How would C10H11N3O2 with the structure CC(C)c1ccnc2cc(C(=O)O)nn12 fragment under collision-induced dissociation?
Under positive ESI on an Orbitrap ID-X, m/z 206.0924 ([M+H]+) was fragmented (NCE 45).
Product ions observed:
206.0925 100 C10H12N3O2+
160.0869 59 C9H10N3+
145.0635 52 C8H7N3+
132.0808 29
79.0542 26
117.0573 24
94.0651 24
67.0542 24
